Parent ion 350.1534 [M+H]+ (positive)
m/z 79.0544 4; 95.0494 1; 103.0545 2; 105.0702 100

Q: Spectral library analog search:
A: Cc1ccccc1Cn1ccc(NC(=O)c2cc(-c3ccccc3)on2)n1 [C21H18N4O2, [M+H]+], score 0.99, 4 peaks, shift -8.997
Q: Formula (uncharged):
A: C17H23N3O3S
Q: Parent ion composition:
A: C17H24N3O3S+
Q: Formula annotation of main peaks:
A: 105.0702 C8H9+, 79.0544 C6H7+
Q: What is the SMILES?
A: c1cccc(CSc2nnc(CCNC(=O)OC(C)(C)C)o2)c1C
Q: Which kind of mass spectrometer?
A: Orbitrap ID-X
Q: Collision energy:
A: 60% (normalized)
